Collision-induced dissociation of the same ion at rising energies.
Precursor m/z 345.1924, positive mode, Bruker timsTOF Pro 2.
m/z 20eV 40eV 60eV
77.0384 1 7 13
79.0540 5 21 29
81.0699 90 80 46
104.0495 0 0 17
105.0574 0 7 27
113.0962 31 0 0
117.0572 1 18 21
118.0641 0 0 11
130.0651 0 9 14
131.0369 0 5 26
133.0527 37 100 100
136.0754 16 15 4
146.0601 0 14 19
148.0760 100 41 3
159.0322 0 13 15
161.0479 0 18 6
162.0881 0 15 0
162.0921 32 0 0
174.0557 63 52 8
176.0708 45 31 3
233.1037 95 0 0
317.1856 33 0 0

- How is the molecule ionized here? [M+H]+
- Assign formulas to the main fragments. 233.1037 C11H13N4O2+; 136.0754 C8H10NO+; 133.0527 C6H5N4+; 131.0369 C6H3N4+; 118.0641 C8H8N+; 113.0962 C7H13O+; 105.0574 C7H7N+; 81.0699 C6H9+
- So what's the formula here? C18H24N4O3
- Suggested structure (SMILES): COc1ccc(-n2cc(C(=O)N(C)C3CCC(OC)CC3)nn2)cc1
